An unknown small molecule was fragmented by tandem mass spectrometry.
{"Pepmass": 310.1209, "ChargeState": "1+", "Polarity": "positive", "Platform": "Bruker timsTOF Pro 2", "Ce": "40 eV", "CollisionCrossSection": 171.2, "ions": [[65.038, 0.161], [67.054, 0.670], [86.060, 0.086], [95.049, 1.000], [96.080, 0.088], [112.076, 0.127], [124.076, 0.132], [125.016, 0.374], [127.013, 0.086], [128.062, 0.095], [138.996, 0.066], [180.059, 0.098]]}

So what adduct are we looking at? [M+H]+
Which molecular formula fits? C16H20ClNO3
Output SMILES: O=C(C1CC(C)(O)C1)N1CCC(O)C1c1ccc(Cl)cc1
